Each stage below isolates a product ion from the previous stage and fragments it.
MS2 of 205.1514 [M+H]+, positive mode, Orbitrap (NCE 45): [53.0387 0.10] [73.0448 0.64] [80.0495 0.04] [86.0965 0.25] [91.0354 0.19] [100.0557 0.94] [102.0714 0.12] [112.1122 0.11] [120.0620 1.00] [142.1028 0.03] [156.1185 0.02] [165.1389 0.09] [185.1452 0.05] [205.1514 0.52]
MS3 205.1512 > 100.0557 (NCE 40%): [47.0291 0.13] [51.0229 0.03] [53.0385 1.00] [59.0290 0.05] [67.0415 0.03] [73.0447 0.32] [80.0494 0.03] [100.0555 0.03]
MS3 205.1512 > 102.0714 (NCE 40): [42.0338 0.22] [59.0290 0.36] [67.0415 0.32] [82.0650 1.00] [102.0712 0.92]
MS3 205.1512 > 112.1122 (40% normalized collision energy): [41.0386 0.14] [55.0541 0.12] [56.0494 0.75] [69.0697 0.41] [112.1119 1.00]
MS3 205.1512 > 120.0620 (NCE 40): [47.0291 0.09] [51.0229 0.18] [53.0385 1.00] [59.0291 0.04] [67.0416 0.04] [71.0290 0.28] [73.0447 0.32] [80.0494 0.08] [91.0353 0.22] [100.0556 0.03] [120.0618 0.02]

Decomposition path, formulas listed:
C10H19F2N2+ -(C5H12FN)-> C5H7FN+
C10H19F2N2+ -(C5H10FN)-> C5H9FN+
C10H19F2N2+ -(C3H5F2N)-> C7H14N+
C10H19F2N2+ -(C5H11N)-> C5H8F2N+
{"formula": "C10H18F2N2", "smiles": "FC1(F)CNCCC1N1CCCCC1", "name": "3',3'-Difluoro-1,4'-bipiperidine"}
